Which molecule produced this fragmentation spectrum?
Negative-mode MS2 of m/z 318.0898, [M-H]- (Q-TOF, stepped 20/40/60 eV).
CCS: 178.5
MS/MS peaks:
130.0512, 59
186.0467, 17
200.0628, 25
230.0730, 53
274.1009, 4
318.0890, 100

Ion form [M-H]-; neutral M computed as 318.0898 + 1.0073 = 319.0971.
Of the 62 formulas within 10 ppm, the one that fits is C15H14FN3O4 (+0.8 ppm, RDBE 10).
Given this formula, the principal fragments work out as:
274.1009 C14H13FN3O2-, loss of carbon dioxide (CO2)
230.0730 C12H9FN3O-, loss of C3H4O3
200.0628 C11H7FN3-, loss of C4H6O4
186.0467 C10H5FN3-, loss of C5H8O4
130.0512 C5H8NO3-, loss of C10H5FN2O
Our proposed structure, O=C(O)C1CN(C(=O)c2c[nH]nc2-c2ccc(F)cc2)CCO1, matches the formula C15H14FN3O4.
